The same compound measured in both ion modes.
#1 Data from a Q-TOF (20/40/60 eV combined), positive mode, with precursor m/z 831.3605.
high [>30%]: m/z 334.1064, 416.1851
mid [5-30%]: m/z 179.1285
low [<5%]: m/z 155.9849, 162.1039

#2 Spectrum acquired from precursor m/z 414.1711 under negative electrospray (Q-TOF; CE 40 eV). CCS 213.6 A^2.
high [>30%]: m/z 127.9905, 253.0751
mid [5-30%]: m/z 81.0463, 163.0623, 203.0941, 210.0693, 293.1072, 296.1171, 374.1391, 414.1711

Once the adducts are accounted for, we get 415.1766 from 831.3605 as [2M+H]+, 415.1784 from 414.1711 as [M-H]-.
What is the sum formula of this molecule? C21H26ClN5O2. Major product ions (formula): from the [2M+H]+ precursor, 416.1851 C21H27ClN5O2+, 334.1064 C15H17ClN5O2+, 179.1285 C9H15N4+. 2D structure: O=C(NCc1nnc(C2CC2)n1C1CC1)c1cnc(OC2CCCCC2)c(Cl)c1.
